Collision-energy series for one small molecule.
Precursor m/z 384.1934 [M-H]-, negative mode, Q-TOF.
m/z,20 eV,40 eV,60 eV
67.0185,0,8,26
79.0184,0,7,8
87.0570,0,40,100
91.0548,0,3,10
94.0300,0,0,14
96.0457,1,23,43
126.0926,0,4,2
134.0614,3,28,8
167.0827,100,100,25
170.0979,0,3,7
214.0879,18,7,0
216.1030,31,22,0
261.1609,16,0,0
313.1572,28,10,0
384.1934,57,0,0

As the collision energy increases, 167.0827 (C8H11N2O2-) gives way to 87.0570 (C3H7N2O-) as the dominant ion.
Formula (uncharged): C21H27N3O4. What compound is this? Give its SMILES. C(=O)(CN(C)C(=O)C(NC(=O)c1ccccc1C)C(C)C)NCc1ccco1.
